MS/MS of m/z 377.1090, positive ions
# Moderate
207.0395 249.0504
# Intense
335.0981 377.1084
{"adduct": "[M+H]+", "neutral_mass": "376.1005", "formula": "C17H17FN4O3S", "smiles": "CC(=O)N(c1ccc(F)cc1)c1nc(Cn2c(C(C)C)noc2=O)cs1", "instrument": "Bruker timsTOF Pro 2", "collision_energy": "20 eV", "ccs": "182.4"}
